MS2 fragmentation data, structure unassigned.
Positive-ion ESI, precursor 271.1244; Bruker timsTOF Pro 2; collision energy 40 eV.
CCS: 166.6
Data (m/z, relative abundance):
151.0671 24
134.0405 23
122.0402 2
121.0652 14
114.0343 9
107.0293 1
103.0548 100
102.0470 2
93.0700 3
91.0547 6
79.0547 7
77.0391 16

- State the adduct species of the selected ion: [M+H]+
- Chemical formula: C16H15FN2O
- Propose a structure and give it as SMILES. c1(CNC(CO)c2ccccc2)ccc(F)c(C#N)c1
